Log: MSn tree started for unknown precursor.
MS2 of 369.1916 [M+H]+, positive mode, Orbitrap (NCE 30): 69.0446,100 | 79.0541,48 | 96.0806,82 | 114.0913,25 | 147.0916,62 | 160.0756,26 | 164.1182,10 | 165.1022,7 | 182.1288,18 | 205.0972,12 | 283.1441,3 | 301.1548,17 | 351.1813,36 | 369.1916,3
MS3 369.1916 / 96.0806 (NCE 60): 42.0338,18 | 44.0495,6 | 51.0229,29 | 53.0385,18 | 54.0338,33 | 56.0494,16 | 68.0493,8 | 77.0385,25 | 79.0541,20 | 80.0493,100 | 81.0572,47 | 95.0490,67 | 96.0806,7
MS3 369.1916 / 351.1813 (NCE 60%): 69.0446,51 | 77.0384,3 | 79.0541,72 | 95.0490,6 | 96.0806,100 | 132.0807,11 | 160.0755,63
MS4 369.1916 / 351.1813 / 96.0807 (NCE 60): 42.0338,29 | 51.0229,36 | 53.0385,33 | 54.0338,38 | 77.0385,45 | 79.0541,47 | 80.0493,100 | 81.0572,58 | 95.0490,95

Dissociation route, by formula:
C20H25N4O3+, minus C14H15N3O3 gives C6H10N+
C20H25N4O3+, minus H2O gives C20H23N4O2+, minus C14H13N3O2 gives C6H10N+
formula	C20H24N4O3
smiles	O=C1CCc2cc(CC(=O)NC3CC(Cn4cccn4)CC3O)ccc2N1
